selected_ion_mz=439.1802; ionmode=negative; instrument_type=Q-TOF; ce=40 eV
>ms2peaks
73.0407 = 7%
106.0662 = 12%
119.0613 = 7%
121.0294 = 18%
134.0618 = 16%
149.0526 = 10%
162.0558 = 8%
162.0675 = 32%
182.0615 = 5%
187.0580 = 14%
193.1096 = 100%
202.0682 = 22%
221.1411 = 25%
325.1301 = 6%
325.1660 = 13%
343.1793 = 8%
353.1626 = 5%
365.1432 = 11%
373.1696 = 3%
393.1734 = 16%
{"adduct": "[M+HCOO]-", "candidate_formulas": "C19H24F2N4O3 (+0.9 ppm), C22H23FN4O2 (+3.8 ppm), C11H29ClF2N8OS (-5.5 ppm), C18H34O5S2 (-7.0 ppm); 93 CHNOPSFCl formulas within 10 ppm", "formula": "C19H24F2N4O3", "neutral_losses": "CH2O2 (formic acid from the adduct) to 393.1734", "rdbe": "9", "smiles": "CCOc1cc(CN(C)C(=O)NC2CCc3[nH]ncc3C2)ccc1OC(F)F"}
